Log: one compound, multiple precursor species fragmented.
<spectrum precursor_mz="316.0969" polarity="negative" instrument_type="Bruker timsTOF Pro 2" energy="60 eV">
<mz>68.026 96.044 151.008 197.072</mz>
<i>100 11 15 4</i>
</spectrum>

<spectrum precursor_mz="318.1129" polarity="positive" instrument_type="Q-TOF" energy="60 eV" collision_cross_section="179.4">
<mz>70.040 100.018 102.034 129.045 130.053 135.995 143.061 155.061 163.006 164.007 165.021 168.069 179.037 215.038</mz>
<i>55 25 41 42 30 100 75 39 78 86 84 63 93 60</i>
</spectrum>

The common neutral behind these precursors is 317.1042 from 316.0969 as [M-H]-, 317.1056 from 318.1129 as [M+H]+.
{"formula": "C15H16ClN5O", "fragments": "from the [M-H]- precursor, 197.072 C12H9N2O-, 151.008 C7H4ClN2-, 96.044 C5H6NO-, 68.026 C2H2N3-", "smiles": "c1c(N2CCCC(O)(Cn3ccnn3)C2)ccc(C#N)c1Cl", "name": "2-chloro-4-{3-hydroxy-3-[(1H-1,2,3-triazol-1-yl)methyl]piperidin-1-yl}benzonitrile"}
